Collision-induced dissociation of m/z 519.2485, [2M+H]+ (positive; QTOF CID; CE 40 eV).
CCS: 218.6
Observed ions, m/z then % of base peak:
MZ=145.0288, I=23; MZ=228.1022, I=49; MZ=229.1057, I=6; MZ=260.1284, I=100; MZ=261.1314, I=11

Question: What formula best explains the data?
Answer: C15H17NO3
Question: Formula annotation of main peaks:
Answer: 260.1284 C15H18NO3+; 228.1022 C14H14NO2+; 145.0288 C9H5O2+
Question: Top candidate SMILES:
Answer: COC1CCCN(C(=O)c2cc3ccccc3o2)C1
Question: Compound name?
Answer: 1-(1-benzofuran-2-carbonyl)-3-methoxypiperidine
